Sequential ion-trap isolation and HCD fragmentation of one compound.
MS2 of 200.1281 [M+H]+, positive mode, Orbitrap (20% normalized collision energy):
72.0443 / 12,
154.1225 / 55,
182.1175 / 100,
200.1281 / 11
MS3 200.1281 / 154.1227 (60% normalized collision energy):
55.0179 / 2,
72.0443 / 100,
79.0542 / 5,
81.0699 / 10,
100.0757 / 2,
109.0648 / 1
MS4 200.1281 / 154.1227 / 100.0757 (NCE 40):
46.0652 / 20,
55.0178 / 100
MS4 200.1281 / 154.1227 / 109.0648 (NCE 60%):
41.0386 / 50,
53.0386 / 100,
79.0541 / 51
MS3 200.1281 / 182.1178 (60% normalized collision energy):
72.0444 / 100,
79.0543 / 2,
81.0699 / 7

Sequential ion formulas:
C10H18NO3+, minus CH2O2 gives C9H16NO+, minus C4H6 gives C5H10NO+
C10H18NO3+, minus CH2O2 gives C9H16NO+, minus C2H7N gives C7H9O+
C10H18NO3+, minus H2O gives C10H16NO2+
Q: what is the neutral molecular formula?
C10H17NO3
What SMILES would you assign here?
CN(C)C(=O)C1CCC(C(=O)O)CC1
